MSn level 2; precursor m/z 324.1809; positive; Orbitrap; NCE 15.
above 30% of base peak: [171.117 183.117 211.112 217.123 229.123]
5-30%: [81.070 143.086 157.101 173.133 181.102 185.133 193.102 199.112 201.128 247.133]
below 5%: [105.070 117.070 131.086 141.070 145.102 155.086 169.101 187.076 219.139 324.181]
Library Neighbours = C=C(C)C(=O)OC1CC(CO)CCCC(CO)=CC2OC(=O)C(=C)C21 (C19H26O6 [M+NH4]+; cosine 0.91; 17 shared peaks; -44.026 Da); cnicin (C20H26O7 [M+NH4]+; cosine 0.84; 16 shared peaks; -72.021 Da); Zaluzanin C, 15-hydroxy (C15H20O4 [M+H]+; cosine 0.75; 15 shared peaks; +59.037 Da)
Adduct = [M+NH4]+
Formula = C17H22O5
Fragments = 229.123 C15H17O2+; 217.123 C14H17O2+; 183.117 C14H15+
Class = Lipids and lipid-like molecules > Prenol lipids > Terpene lactones
Np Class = Terpenoids; Sesquiterpenoids
Name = Perymeniolide
Smiles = C=C1C(=O)OC2C=C(COC(C)=O)CCC=C(CO)CCC12
Reported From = Perymenium mendezii, Dicoma tomentosa, among others
